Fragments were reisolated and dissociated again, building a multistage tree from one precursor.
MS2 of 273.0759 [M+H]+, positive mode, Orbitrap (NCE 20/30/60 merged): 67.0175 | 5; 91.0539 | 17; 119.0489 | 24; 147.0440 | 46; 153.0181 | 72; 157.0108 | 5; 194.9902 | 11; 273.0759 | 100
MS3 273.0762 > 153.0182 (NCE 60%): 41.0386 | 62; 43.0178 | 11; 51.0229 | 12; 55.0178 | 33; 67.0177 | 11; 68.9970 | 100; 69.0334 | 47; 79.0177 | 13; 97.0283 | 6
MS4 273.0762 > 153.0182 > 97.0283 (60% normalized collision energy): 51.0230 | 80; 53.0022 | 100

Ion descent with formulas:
C15H13O5+ -(C8H8O)-> C7H5O4+ -(C2O2)-> C5H5O2+
Which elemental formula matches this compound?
C15H12O5
Assign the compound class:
Phenylpropanoids and polyketides > Linear 1,3-diarylpropanoids
NP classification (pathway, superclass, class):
Shikimates and Phenylpropanoids; Flavonoids
Which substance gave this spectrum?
naringenin chalcone
Best-matching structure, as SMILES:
O=C(C=Cc1ccc(O)cc1)c1c(O)cc(O)cc1O
